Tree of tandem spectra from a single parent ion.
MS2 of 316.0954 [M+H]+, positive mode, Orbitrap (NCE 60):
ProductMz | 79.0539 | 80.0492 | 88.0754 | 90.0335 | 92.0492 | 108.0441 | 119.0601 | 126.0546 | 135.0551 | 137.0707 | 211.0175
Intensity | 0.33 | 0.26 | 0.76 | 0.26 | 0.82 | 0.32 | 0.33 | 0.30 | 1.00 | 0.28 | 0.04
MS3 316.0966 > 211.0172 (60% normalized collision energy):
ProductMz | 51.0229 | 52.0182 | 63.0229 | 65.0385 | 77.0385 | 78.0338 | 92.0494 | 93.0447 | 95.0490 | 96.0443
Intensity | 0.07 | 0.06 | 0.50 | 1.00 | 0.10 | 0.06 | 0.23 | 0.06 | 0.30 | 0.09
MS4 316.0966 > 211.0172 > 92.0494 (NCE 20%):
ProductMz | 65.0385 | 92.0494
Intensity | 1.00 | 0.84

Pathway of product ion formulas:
C12H18N3O5S+ -(C4H11NO2)-> C8H7N2O3S+ -(C2HNO3S)-> C6H6N+
1. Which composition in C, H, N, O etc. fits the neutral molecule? C12H17N3O5S
2. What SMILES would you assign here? C1COCCN1S(=O)(=O)NCCc1cccc(C(=O)O)n1
